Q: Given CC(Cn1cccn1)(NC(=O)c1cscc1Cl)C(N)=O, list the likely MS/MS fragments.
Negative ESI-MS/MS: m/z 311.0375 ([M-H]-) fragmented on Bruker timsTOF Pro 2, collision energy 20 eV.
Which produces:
116.957, 0.17
125.035, 0.27
150.067, 0.08
193.074, 1.00
199.994, 0.06
311.038, 0.39
CCS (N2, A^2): 185.1
